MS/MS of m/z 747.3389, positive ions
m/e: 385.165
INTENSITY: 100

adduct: [2M+Na]+
formula: C21H22N4O2
precursor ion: C42H44N8NaO4+
fragments: 385.165 C21H22N4NaO2+
instrument: Bruker timsTOF Pro 2
collision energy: 20 eV
ccs: 278.9
